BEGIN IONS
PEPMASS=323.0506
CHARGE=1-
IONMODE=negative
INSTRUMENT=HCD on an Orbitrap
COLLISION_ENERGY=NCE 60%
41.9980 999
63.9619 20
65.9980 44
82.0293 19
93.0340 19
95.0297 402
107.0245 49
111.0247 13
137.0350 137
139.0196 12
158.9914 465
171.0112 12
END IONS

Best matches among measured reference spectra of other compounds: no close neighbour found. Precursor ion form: [M-H]-. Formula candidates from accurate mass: C14H13FN2O4S (-0.4 ppm), C8H12F4N2O7 (-0.6 ppm), C11H11F3N2O6 (+2.9 ppm), C8H17N6O2PS2 (-4.1 ppm), C9H17ClN6OS2 (-4.6 ppm); 46 CHNOPSFCl formulas within 5 ppm. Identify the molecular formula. C14H13FN2O4S. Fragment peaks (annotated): 137.0350 C6H5N2O2-, 95.0297 C6H4F-, 41.9980 CNO-. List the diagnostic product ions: 41.9980 = cyanate. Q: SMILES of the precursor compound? Cc1cc(C(=O)N2CC(S(=O)(=O)c3ccc(F)cc3)C2)no1.
